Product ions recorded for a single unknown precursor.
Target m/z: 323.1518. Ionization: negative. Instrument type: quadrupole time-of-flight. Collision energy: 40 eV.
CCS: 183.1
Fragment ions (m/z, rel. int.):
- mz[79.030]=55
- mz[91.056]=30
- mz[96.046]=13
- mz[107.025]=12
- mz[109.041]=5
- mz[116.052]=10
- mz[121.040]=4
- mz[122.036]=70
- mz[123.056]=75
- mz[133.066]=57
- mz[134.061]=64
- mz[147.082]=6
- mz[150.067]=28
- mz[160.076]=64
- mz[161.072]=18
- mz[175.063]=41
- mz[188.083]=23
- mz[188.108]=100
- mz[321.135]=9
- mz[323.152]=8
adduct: [M-H]-
neutral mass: 324.1586
precursor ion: C18H19N4O2-
fragments: 188.108 C12H14NO-, 175.063 C8H7N4O-, 160.076 C10H10NO-, 134.061 C8H8NO-, 133.066 C9H9O-, 123.056 C6H7N2O-, 122.036 C5H4N3O-, 79.030 C4H3N2-
formula: C18H20N4O2
rdbe: 11
groups: amide, benzene ring, piperidine, pyrimidine
smiles: Cc1ccccc1C(=O)NC1CCN(C(=O)c2cncnc2)CC1
